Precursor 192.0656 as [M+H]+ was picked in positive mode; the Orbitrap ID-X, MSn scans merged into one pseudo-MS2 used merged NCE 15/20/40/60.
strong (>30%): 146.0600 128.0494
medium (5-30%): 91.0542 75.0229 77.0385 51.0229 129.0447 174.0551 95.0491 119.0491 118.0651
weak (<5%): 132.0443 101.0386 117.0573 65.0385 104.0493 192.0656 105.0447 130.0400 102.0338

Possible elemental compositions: C10H9NO3 (+0.4 ppm), C8H11F2NS (+1.6 ppm), C5H10ClN5O (+4.9 ppm). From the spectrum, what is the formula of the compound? C10H9NO3. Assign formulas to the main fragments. 146.0600 C9H8NO+, 128.0494 C9H6N+, 91.0542 C7H7+. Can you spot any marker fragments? 91.0542 = benzyl/tropylium; 77.0385 = phenyl. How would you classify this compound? Organoheterocyclic compounds > Indoles and derivatives. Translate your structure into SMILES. O=C(O)CC1C(=O)Nc2ccccc21. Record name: Oxindole-3-acetic acid.
